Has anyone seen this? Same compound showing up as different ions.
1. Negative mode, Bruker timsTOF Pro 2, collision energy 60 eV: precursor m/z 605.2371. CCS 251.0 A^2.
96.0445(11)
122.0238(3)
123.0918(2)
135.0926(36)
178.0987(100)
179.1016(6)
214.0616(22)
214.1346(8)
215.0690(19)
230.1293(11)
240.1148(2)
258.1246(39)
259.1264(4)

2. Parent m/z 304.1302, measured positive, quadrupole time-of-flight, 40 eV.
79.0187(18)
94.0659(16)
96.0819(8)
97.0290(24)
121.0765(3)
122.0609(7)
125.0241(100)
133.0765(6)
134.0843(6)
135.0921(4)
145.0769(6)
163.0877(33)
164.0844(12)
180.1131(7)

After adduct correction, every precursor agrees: 303.1222 from 605.2371 as [2M-H]-; 303.1229 from 304.1302 as [M+H]+.
Question: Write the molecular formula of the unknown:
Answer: C15H17N3O4
Question: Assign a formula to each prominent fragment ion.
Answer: from the [M+H]+ precursor, 164.0844 C8H10N3O+; 163.0877 C9H11N2O+; 125.0241 C6H5O3+; 97.0290 C5H5O2+; 79.0187 C5H3O+
Question: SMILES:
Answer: Cc1ncc(C(=O)NCc2ccc(C(=O)O)o2)c(C(C)C)n1
